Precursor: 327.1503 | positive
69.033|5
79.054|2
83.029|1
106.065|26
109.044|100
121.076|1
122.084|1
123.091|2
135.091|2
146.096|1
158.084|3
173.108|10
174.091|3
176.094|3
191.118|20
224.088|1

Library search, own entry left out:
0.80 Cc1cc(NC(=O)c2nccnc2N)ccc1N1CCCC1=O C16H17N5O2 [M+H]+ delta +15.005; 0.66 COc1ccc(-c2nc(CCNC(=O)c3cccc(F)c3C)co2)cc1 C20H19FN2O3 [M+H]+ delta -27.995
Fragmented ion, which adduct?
[M+H]+
Based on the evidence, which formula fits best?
C19H19FN2O2
Which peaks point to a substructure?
109.044 = fluorobenzyl
Compound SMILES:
Cc1ccc(NC(=O)Cc2ccc(F)cc2)cc1N1CCCC1=O
MS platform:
Orbitrap ID-X
Which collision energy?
NCE 60
